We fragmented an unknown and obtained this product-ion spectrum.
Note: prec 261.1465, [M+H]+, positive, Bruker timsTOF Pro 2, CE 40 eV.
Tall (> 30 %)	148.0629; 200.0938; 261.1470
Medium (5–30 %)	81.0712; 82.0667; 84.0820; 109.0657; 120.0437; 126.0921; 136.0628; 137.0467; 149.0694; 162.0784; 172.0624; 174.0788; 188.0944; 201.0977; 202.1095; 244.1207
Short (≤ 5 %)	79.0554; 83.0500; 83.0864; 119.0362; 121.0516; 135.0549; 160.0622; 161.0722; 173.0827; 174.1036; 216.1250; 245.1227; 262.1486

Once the [M+H]+ adduct is accounted for, M = 261.1465 - 1.0073 = 260.1392 Da.
13 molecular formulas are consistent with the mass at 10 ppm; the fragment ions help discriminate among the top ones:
C9H17FN6O2 -1.8 ppm, 17%
C12H16N6O +2.6 ppm, 92%
C10H21N4O2P -3.8 ppm, 17%
C7H16F4N6 +7.6 ppm, 48%
C11H20N2O5 +7.7 ppm, 57%
Fragments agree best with C12H16N6O, which has 8 rings plus double bonds and a +2.6 ppm error.
Subformula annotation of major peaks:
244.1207 C12H14N5O+, loss of ammonia (H3N)
200.0938 C10H10N5+, loss of C2H7NO
148.0629 C6H6N5+, loss of C6H11NO
136.0628 C5H6N5+, loss of C7H11NO
81.0712 C6H9+, loss of C6H8N6O
Product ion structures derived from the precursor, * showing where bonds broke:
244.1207 *C(=O)CC1CCN(c2ncnc3[nH]ncc23)CC1
200.0938 *C1CCN(c2ncnc3[nH]ncc23)CC1
136.0628 *N(*)c1ncnc2[nH]ncc12
Formula C12H16N6O - structure NC(=O)CC1CCN(c2ncnc3[nH]ncc23)CC1.
